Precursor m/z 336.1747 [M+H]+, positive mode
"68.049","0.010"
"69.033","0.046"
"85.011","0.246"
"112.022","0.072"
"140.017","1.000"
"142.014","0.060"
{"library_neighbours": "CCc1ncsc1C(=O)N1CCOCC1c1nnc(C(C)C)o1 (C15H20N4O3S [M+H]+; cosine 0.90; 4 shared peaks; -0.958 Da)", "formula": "C17H25N3O2S", "fragments": "140.017 C6H6NOS+; 112.022 C5H6NS+; 69.033 C4H5O+", "rdbe": "7", "smiles": "Cc1cc(NC(=O)C2CC2)sc1C(=O)NCC(C1CC1)N(C)C", "instrument": "Bruker timsTOF Pro 2", "collision_energy": "60 eV", "ccs": "189.1"}
